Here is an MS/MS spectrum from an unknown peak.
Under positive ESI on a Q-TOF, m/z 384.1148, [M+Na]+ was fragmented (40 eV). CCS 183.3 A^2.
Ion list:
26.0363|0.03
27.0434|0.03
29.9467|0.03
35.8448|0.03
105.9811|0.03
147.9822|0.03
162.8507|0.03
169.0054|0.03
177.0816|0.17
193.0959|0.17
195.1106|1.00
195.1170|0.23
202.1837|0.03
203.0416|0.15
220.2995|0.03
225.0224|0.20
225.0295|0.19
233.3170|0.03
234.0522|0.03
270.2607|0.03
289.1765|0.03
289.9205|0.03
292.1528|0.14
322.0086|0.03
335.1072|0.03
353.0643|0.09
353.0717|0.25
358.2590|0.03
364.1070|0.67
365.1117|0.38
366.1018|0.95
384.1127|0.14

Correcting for [M+Na]+, the parent compound comes out at 384.1148 - 22.9892 = 361.1256 Da.
Entry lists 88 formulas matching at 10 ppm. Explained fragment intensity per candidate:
C16H22F2NO4P +0.4 ppm, 80%
C9H22F2N7O2PS -1.5 ppm, 80%
C15H18F3N3O4 +1.8 ppm, 83%
C11H17F2N9OS +3.0 ppm, 81%
C10H19ClF3N7O2 +4.1 ppm, 80%
Tied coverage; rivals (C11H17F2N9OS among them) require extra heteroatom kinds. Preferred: C15H18F3N3O4, +1.8 ppm, RDBE 7.
Diagnostic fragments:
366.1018 C15H16F3N3NaO3+, loss of water (H2O)
365.1117 C15H18F2N3NaO4+, loss of F
364.1070 C15H17F2N3NaO4+, loss of hydrogen fluoride (FH)
353.0717 C14H13F3N2NaO4+, loss of methylamine (CH5N)
195.1106 C8H16N2NaO2+, loss of C7H2F3NO2
193.0959 C8H14N2NaO2+, loss of C7H4F3NO2
Correct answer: CNC(=O)C1(COC)CCCN1C(=O)c1ccc(C(F)(F)F)c(=O)[nH]1 with formula C15H18F3N3O4
